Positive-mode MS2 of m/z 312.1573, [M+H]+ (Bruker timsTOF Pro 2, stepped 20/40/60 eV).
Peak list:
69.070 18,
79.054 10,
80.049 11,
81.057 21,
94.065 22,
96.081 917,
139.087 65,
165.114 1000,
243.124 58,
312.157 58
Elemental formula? C15H17N7O. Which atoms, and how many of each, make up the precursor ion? C15H18N7O+. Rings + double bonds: 11. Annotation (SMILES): c1ccc(-c2noc(CN3CCCC3Cn3cncn3)n2)nc1.
